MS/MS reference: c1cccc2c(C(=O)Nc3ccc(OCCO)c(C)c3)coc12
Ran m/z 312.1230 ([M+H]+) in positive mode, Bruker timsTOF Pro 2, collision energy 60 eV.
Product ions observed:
145.029 100 = C9H5O2+, 122.061 8 = C7H8NO+, 117.034 13 = C8H5O+, 95.050 3, 89.039 71 = C7H5+, 77.039 3 = C6H5+
